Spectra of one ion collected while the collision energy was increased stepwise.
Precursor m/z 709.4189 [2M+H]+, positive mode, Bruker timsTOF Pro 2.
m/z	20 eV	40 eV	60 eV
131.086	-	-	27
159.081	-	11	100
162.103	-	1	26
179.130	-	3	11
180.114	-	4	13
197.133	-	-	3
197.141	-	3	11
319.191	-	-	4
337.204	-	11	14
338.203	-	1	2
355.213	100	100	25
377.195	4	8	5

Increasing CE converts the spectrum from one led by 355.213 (C20H27N4O2+) to one led by 159.081 (C11H11O+).
- Fragmentation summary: 355.213 C20H27N4O2+, 337.204 C20H25N4O+, 197.141 C9H17N4O+, 180.114 C9H14N3O+, 179.130 C9H15N4+, 162.103 C9H12N3+, 159.081 C11H11O+, 131.086 C10H11+
- Neutral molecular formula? C20H26N4O2
- What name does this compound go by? 2-cyclopropyl-N-{[(1R,2R,4S)-2-hydroxy-4-(4-methyl-4H-1,2,4-triazol-3-yl)cyclopentyl]methyl}-5-methylbenzamide
- SMILES: Cc1ccc(C2CC2)c(C(=O)NCC2CC(c3nncn3C)CC2O)c1
